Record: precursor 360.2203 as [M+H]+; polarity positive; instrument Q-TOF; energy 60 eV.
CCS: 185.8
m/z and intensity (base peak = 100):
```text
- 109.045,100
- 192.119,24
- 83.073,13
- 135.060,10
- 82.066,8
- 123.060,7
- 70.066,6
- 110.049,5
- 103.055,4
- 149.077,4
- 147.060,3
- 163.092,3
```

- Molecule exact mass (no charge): 359.2121
- Assign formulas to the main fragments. 192.119 C12H15FN+; 109.045 C7H6F+; 83.073 C5H9N+
- Peaks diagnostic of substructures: 109.045 = fluorobenzyl; 70.066 = pyrrolinium (proline/pyrrolidine immonium)
- Provide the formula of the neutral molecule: C19H26FN5O
- Which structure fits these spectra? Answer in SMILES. O1CCC(Cn2nnnc2CN2CCCC2Cc2cccc(F)c2)CC1
